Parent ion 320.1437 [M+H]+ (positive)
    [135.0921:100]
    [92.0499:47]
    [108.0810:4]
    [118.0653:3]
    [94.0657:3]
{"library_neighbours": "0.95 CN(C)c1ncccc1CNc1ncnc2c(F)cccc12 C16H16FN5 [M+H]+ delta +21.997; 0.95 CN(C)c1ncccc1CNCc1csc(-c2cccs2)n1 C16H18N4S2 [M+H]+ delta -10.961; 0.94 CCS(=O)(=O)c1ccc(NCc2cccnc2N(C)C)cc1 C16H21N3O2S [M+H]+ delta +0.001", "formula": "C16H21N3O2S", "groups": "sulfone; aniline nitrogen; benzene ring; pyridine", "name": "3-({[2-(ethanesulfonyl)phenyl]amino}methyl)-N,N-dimethylpyridin-2-amine", "smiles": "CCS(=O)(=O)c1ccccc1NCc1cccnc1N(C)C", "instrument": "Bruker timsTOF Pro 2", "collision_energy": "40 eV", "ccs": "167.7"}
